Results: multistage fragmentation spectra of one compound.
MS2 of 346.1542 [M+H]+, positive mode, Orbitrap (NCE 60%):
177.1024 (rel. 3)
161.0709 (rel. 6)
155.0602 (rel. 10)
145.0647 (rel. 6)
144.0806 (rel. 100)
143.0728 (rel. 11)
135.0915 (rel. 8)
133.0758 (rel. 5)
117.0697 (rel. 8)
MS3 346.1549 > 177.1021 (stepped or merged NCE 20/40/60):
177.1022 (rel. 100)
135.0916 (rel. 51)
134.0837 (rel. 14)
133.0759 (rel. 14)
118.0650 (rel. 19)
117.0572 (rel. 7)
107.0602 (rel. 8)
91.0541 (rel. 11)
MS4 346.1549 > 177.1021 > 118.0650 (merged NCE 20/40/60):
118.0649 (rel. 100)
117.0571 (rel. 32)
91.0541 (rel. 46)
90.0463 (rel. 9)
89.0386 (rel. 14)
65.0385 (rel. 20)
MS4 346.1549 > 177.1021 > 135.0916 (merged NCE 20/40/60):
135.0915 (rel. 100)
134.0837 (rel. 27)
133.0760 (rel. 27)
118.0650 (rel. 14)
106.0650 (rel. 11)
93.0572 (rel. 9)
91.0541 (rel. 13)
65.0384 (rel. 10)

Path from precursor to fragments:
C21H20N3O2+ -(C11H7NO)-> C10H13N2O+ -(C2H5NO)-> C8H8N+
C21H20N3O2+ -(C11H7NO)-> C10H13N2O+ -(C2H2O)-> C8H11N2+
{"formula": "C21H19N3O2", "smiles": "CC(=O)N1CCc2cc(NC(=O)Nc3cccc4ccccc34)ccc21"}
